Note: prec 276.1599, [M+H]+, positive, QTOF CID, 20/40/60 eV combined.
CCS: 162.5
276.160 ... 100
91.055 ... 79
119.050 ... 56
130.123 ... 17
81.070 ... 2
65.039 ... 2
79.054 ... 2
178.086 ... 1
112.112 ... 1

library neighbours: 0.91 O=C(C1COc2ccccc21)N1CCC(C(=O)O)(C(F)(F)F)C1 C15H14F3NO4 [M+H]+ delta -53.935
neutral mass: 275.1521
formula: C16H21NO3
fragments: 130.123 C7H16NO+; 119.050 C8H7O+; 91.055 C7H7+
diagnostic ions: 91.055 = benzyl/tropylium
name: N-methyl-N-[(oxan-3-yl)methyl]-2,3-dihydro-1-benzofuran-3-carboxamide
smiles: O1CC(C(=O)N(C)CC2CCCOC2)c2ccccc21
